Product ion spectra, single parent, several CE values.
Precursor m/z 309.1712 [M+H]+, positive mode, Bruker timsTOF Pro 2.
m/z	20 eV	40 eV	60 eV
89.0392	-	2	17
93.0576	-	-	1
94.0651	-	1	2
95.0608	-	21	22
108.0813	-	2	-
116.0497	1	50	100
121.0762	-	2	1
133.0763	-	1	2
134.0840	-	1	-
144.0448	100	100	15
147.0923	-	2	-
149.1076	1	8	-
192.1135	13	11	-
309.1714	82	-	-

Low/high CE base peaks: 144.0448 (C9H6NO+) / 116.0497 (C8H6N+).
What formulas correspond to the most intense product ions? 192.1135 C10H14N3O+, 144.0448 C9H6NO+, 116.0497 C8H6N+, 95.0608 C5H7N2+. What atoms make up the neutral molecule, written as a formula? C18H20N4O. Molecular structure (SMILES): Cn1cc(CC2CCN(C(=O)c3cccc4[nH]ccc34)C2)cn1.
